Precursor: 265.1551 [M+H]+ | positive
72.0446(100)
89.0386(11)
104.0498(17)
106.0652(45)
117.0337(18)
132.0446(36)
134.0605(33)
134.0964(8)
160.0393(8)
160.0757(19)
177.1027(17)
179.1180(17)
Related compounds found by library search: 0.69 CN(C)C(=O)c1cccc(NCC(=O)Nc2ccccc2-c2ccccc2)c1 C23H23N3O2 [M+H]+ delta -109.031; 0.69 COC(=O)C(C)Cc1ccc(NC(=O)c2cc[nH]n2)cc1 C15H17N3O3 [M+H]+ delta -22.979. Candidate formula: C14H20N2O3. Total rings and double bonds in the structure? 6. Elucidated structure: COCCC(=O)Nc1ccc(C)c(C(=O)N(C)C)c1. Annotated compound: 5-(3-methoxypropanamido)-N,N,2-trimethylbenzamide. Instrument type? Bruker timsTOF Pro 2. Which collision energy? 40 eV. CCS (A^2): 165.4.
